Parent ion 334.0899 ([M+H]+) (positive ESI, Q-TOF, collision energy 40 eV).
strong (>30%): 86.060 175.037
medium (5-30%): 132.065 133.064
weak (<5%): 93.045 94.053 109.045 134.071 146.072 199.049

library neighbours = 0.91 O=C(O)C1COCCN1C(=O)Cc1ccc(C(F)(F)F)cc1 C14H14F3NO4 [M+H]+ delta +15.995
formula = C14H14F3NO5
precursor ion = C14H15F3NO5+
rdbe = 7
groups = carboxylic acid; amide; benzene ring; morpholine; trifluoromethyl
smiles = O=C(O)C1CN(C(=O)Cc2ccc(OC(F)(F)F)cc2)CCO1
